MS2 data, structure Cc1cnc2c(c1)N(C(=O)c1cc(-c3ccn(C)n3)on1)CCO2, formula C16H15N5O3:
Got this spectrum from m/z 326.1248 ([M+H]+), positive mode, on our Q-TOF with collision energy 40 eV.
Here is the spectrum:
m/z (Th)  height  annotation
177.067  0.10  C9H9N2O2+
176.046  0.77  C8H6N3O2+
149.072  0.19  C8H9N2O+
148.051  0.16  C7H6N3O+
135.056  0.26  C7H7N2O+
120.057  0.18  C6H6N3+
109.040  1.00  C5H5N2O+
92.050  0.07  C6H6N+
Ion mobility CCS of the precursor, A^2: 179.8
